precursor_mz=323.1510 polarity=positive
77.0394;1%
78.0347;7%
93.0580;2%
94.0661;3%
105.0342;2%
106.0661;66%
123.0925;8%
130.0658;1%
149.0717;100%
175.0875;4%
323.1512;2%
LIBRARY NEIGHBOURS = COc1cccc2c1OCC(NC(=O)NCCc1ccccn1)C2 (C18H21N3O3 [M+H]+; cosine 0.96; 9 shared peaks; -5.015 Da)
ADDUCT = [M+H]+
NEUTRAL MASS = 322.1430
FORMULA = C18H18N4O2
FRAGMENTS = 175.0875 C10H11N2O+, 149.0717 C8H9N2O+, 123.0925 C7H11N2+, 106.0661 C7H8N+, 78.0347 C5H4N+
RDBE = 12
SMILES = O=C(NCCc1ccccn1)NCc1cc(-c2ccccc2)on1
INSTRUMENT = Bruker timsTOF Pro 2
COLLISION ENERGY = stepped 20/40/60 eV
CCS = 180.3
